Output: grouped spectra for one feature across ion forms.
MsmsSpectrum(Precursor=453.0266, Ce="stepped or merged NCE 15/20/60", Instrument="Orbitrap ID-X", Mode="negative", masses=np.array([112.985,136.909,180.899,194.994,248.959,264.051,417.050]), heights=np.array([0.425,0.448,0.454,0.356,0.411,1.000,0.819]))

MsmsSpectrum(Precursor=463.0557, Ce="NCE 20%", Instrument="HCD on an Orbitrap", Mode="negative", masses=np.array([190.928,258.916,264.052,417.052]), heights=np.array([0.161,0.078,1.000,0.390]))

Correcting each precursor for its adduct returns 418.0572 from 453.0266 as [M+Cl]-; 418.0575 from 463.0557 as [M+HCOO]-.
{"formula": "C17H15Cl2F3N4O", "fragments": "from the [M+HCOO]- precursor, 417.052 C17H14Cl2F3N4O-; 264.052 C10H10ClF3N3-", "smiles": "O=C(Nc1cccc(Cl)c1)N1CCN(c2ncc(C(F)(F)F)cc2Cl)CC1", "name": "4-[3-CHLORO-5-(TRIFLUOROMETHYL)PYRIDIN-2-YL]-N-(3-CHLOROPHENYL)PIPERAZINE-1-CARBOXAMIDE"}
